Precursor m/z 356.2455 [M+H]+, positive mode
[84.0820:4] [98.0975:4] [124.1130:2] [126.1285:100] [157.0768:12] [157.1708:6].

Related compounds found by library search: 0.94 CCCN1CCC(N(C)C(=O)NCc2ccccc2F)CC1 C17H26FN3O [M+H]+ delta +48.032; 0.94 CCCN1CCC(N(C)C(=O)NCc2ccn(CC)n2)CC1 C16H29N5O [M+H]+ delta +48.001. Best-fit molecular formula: C20H29N5O. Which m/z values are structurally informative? 84.0820 = tetrahydropyridinium (piperidine type). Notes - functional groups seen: tertiary amine, urea, benzene ring, piperidine, pyrazole. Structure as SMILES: C1CC(N(C)C(=O)NCc2ccc(-n3cccn3)cc2)CCN1CCC. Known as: 3-methyl-3-(1-propylpiperidin-4-yl)-1-{[4-(1H-pyrazol-1-yl)phenyl]methyl}urea. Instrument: Bruker timsTOF Pro 2. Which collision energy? 40 eV. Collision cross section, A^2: 186.2.
